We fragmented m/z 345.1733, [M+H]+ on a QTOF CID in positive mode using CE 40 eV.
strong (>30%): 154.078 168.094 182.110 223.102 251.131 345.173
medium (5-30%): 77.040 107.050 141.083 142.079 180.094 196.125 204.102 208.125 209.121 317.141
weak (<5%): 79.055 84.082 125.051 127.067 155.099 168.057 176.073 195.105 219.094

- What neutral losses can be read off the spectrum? C2H4 (ethylene) to 317.141
- What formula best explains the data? C18H21FN4O2
- Resolved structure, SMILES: Cc1nc(C)c(F)c(N2CCCN(C(=O)Oc3ccccc3)CC2)n1
